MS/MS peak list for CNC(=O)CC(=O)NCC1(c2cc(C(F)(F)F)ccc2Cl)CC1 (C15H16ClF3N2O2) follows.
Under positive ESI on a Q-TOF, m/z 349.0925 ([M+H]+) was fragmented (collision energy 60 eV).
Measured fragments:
BIG PEAKS (30-100%): 128.0622 [C10H8+], 129.0701 [C10H9+], 177.0514 [C11H7F2+], 193.0053 | MID-SIZE PEAKS (5-30%): 127.0543 [C10H7+], 143.0063, 158.0345, 169.0261 [C9H4F3+], 183.0421 [C10H6F3+], 184.9968 [C9H4ClF2+], 197.0582 [C11H8F3+], 198.0651 [C11H9F3+]
